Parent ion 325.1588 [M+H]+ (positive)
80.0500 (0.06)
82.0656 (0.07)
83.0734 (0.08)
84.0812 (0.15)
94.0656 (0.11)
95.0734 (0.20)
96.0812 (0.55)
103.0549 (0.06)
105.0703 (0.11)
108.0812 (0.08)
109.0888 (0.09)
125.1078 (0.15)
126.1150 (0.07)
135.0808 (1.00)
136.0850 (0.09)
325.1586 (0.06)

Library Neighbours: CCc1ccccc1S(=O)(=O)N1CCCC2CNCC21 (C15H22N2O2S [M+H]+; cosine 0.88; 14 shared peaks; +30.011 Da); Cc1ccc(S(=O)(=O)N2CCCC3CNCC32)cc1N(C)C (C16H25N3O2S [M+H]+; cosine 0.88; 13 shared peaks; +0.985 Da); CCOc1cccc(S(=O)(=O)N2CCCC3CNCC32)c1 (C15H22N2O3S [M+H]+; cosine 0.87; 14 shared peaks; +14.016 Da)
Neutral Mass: 324.1508
Formula: C16H24N2O3S
Diagnostic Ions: 84.0812 = tetrahydropyridinium (piperidine type)
Smiles: COc1c(C)cc(C)cc1S(=O)(=O)N1CCCC2CNCC21
Instrument: Bruker timsTOF Pro 2
Collision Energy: 40 eV
Ccs: 176.9
